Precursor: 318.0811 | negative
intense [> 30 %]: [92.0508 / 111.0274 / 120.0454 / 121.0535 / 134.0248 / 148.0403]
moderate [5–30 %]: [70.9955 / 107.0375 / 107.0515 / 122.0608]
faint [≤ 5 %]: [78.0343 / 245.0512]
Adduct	[M-H]-
Formula	C16H17NO4S
Precursor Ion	C16H16NO4S-
Rdbe	9
Smiles	Cc1cc(C)c(C(=O)Nc2ccc(OCC(=O)O)cc2C)s1
Name	2-[4-(3,5-dimethylthiophene-2-amido)-3-methylphenoxy]acetic acid
Instrument	Bruker timsTOF Pro 2
Collision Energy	60 eV
Ccs	175.7
